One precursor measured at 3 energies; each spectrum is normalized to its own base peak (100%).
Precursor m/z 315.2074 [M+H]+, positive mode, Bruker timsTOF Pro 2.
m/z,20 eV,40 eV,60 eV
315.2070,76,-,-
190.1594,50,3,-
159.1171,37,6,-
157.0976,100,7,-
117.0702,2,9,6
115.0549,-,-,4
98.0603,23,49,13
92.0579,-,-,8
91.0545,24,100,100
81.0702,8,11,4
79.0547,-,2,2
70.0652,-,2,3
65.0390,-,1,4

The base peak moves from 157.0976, C7H13N2O2+, at the lowest energy to 91.0545, C7H7+, at the highest.
fragments: 190.1594 C13H20N+; 159.1171 C12H15+; 157.0976 C7H13N2O2+; 98.0603 C5H8NO+; 91.0545 C7H7+; 81.0702 C6H9+
formula: C19H26N2O2
name: N-methyl-6-oxo-N-(2-phenylcyclohexyl)piperidine-2-carboxamide
smiles: CN(C(=O)C1CCCC(=O)N1)C1CCCCC1c1ccccc1
